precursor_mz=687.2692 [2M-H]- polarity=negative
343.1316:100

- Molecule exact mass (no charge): 344.1386
- Anyone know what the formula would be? C19H16N6O
- Parent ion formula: C38H31N12O2-
- Main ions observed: 343.1316 C19H15N6O-
- What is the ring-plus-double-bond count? 15
- Which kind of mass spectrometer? Bruker timsTOF Pro 2
- Collision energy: 40 eV
- Collision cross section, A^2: 259.4
